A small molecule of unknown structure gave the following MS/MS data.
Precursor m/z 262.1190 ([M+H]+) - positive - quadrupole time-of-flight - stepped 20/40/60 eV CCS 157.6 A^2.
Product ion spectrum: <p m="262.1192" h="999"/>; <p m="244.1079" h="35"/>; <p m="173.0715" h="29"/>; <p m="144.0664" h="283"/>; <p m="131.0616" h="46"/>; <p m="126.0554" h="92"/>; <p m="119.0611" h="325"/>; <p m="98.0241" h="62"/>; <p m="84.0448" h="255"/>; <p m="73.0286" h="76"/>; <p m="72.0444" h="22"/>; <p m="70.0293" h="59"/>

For [M+H]+ the neutral molecule weighs 262.1190 - 1.0073 = 261.1117.
There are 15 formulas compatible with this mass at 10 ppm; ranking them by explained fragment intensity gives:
C13H15N3O3 +1.5 ppm, 100%
C11H20NO4P -4.9 ppm, 100%
C7H16N7O2P +5.4 ppm, 100%
Equal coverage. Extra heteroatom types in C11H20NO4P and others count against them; C13H15N3O3 stands (+1.5 ppm, RDBE 8).
Key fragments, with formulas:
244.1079 C13H14N3O2+, loss of water (H2O)
144.0664 C6H10NO3+, loss of C7H6N2
131.0616 C8H7N2+, loss of C5H9NO3
126.0554 C6H8NO2+, loss of C7H8N2O
119.0611 C7H7N2+, loss of C6H9NO3
98.0241 C4H4NO2+, loss of C9H12N2O
84.0448 C4H6NO+, loss of C9H10N2O2
73.0286 C3H5O2+, loss of C10H11N3O
70.0293 C3H4NO+, loss of C10H12N2O2
Fragment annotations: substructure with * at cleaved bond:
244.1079 *C(=O)CCNC(=O)CCn1cnc2ccccc21
144.0664 *CCC(=O)NCCC(=O)O
131.0616 *Cn1cnc2ccccc21
126.0554 *CCC(=O)NCCC(*)=O
Assigned: 3-[3-(1H-1,3-benzodiazol-1-yl)propanamido]propanoic acid / C13H15N3O3 / C(CC(=O)O)NC(=O)CCn1cnc2ccccc21
